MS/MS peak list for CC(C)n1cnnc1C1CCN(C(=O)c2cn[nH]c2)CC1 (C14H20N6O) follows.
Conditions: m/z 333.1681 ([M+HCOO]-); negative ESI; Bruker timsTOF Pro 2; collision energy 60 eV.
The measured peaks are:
94.017|0.048;95.050|0.027;120.055|0.032;121.051|0.044;122.035|0.076;135.056|0.027;148.050|0.036;149.082|0.049;151.098|0.309;176.081|0.025;203.094|1.000;287.159|0.066
Ion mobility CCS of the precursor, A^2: 245.7
